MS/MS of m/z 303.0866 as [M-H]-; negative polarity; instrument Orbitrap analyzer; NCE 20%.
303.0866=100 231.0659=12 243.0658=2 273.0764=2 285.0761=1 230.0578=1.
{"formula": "C16H16O6", "fragments": "231.0659 C13H11O4-", "class": "Organic oxygen compounds > Organooxygen compounds > Ethers", "np_class": "Shikimates and Phenylpropanoids / Isoflavonoids", "name": "(R)-7-(Hydroxymethyl)-7,8-dihydro-6H-dibenzo[b,d]oxocine-3,7,10,11-tetraol", "smiles": "c1c(O)c(O)cc2c1-c1ccc(O)cc1OCC(O)(CO)C2", "main_family": "Fabaceae"}
